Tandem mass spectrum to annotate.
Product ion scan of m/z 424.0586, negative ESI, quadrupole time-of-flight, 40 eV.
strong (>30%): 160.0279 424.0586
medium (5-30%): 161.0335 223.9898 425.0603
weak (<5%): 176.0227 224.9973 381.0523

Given [M-H]-, one obtains M = 424.0586 + 1.0073 = 425.0659 Da.
Entry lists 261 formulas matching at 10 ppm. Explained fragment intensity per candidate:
C20H12FN3O7 -0.1 ppm, 95%
C16H8F5N7O2 -0.2 ppm, 95%
C18H14F3N3O4S +0.4 ppm, 95%
Coverage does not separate C18H14F3N3O4S from C20H12FN3O7; the formula is C18H14F3N3O4S (+0.4 ppm, RDBE 12).
With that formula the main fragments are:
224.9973 C8H5N2O4S-, loss of C10H8F3N
160.0279 C8H4N2O2-, loss of C10H9F3NO2S
Here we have 6-{[7-(trifluoromethyl)-1,2,3,4-tetrahydroisoquinolin-2-yl]sulfonyl}-1,2,3,4-tetrahydroquinazoline-2,4-dione, C18H14F3N3O4S, whose SMILES is O=c1[nH]c(=O)c2cc(S(=O)(=O)N3CCc4ccc(C(F)(F)F)cc4C3)ccc2[nH]1.
